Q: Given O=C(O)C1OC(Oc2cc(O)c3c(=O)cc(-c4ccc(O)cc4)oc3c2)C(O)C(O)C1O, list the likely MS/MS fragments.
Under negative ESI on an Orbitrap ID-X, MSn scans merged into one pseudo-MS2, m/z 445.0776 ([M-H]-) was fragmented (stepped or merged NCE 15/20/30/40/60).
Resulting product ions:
m/z,intensity,ion
44.9980,5,CHO2-
55.0188,7,C3H3O-
57.0344,9,C3H5O-
59.0136,9,C2H3O2-
63.0239,16,C5H3-
65.0032,8,C4HO-
71.0136,5,C3H3O2-
84.0216,3,C4H4O2-
85.0294,34,C4H5O2-
99.0085,3,C4H3O3-
107.0137,6,
113.0242,34,C5H5O3-
117.0345,34,C8H5O-
149.0243,5,C8H5O3-
151.0036,7,C7H3O4-
159.0450,4,
175.0245,15,C6H7O6-
225.0552,4,C14H9O3-
269.0447,100,C15H9O5-
445.0763,19,C21H17O11-
